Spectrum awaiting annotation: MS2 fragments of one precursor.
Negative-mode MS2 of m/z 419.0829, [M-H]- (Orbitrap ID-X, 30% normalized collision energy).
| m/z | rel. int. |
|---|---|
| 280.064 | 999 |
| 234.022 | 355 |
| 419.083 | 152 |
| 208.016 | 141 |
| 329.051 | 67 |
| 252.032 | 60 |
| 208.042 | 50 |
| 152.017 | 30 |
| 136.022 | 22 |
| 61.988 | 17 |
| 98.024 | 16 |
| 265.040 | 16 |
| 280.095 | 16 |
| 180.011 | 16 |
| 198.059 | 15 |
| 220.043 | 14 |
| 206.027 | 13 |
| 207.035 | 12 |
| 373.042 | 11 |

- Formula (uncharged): C20H21ClN2O4S
- Give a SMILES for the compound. CCOC(=O)c1c(NC(=O)C2CC(=O)N(c3ccc(Cl)cc3)C2)sc(C)c1C
